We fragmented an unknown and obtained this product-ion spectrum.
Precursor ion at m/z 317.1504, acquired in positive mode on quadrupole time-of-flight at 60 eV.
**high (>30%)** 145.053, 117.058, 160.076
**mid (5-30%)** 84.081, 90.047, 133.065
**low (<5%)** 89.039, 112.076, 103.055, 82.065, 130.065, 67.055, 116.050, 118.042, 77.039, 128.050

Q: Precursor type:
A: [M+H]+
Q: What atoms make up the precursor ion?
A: C17H21N2O4+
Q: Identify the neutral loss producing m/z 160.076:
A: C7H11NO3
Q: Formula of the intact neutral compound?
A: C17H20N2O4
Q: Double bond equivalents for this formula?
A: 9
Q: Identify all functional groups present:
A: carboxylic acid, amide, methoxy, benzene ring, indole, pyrrolidine
Q: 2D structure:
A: c1(OC)ccc2[nH]cc(CC(=O)N3CCC(C)(C(=O)O)C3)c2c1
